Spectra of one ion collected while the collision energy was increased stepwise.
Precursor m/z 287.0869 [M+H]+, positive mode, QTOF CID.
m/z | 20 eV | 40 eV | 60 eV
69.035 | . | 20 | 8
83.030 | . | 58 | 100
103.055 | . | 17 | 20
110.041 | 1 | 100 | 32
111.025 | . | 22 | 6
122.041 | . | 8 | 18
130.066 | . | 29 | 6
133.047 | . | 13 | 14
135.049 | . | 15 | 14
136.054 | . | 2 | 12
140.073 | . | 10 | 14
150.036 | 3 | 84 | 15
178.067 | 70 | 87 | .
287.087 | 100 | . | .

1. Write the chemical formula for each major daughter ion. 178.067 C10H9FNO+, 150.036 C8H5FNO+, 136.054 C8H7FN+, 122.041 C7H5FN+, 110.041 C6H5FN+, 69.035 C4H5O+
2. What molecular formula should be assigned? C12H15FN2O3S
3. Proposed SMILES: CN(C)S(=O)(=O)c1cc(NC(=O)C2CC2)ccc1F
4. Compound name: N-[3-(dimethylsulfamoyl)-4-fluorophenyl]cyclopropanecarboxamide
